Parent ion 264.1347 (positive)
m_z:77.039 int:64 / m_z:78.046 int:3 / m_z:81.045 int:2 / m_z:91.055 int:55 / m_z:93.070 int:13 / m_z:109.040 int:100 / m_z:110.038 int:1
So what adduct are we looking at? [M+H]+
Formulas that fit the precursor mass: C13H17N3O3 (+1.6 ppm), C11H22NO4P (-4.6 ppm), C12H22ClNO3 (-5.3 ppm), C8H17F4N3O2 (+6.6 ppm), C11H14FN7 (-7.8 ppm); 11 CHNOPSFCl formulas within 10 ppm
Give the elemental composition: C13H17N3O3
Give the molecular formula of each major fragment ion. 109.040 C5H5N2O+, 93.070 C7H9+, 91.055 C7H7+, 77.039 C6H5+
Annotated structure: Cc1c[nH]nc1C(=O)NC1CC2CC(C(=O)O)CC21
Which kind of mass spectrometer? Bruker timsTOF Pro 2
Energy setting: 60 eV
Collision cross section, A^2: 161.3
